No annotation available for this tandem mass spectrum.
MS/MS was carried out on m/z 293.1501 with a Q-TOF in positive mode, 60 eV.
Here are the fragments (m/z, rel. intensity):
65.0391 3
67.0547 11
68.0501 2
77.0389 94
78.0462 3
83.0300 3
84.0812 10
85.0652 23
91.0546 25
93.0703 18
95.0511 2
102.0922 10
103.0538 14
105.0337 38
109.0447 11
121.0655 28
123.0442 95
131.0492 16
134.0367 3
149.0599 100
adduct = [M+H]+
neutral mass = 292.1423
precursor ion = C15H21N2O4+
fragments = 149.0599 C9H9O2+, 123.0442 C7H7O2+, 121.0655 C8H9O+, 105.0337 C7H5O+, 77.0389 C6H5+
diagnostic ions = 91.0546 = benzyl/tropylium, 77.0389 = phenyl
formula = C15H20N2O4
rdbe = 7
groups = urea, benzene ring
smiles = O=C(NCc1ccc2c(c1)OCCO2)NCC1CCCO1
name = 1-[(2,3-dihydro-1,4-benzodioxin-6-yl)methyl]-3-[(oxolan-2-yl)methyl]urea
